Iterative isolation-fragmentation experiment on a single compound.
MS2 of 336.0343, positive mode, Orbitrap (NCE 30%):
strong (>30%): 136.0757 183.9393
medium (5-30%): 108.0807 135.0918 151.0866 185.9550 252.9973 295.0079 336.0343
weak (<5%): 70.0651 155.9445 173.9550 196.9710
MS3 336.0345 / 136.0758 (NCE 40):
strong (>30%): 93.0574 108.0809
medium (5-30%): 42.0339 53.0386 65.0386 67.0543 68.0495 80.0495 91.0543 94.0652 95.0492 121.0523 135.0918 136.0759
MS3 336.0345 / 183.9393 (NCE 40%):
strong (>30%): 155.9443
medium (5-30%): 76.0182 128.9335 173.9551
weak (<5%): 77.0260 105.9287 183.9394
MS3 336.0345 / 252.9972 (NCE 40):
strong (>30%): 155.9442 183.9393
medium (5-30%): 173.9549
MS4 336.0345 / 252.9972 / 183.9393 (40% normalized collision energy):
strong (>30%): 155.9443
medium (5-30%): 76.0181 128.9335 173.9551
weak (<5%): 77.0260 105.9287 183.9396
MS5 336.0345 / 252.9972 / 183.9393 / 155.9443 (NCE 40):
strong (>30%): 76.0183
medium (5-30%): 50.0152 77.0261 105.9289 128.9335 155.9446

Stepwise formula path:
C14H15BrN3O2+, minus C6H5BrN2O gives C8H10NO+
C14H15BrN3O2+, minus C8H12N2O gives C6H3BrNO+
C14H15BrN3O2+, minus C4H5NO gives C10H10BrN2O+, minus C4H7N gives C6H3BrNO+, minus CO gives C5H3BrN+
1. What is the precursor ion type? [M+H]+
2. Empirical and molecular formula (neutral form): C14H14BrN3O2
3. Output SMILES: Cc1cc(C2CCCN2C(=O)c2cncc(Br)c2)on1
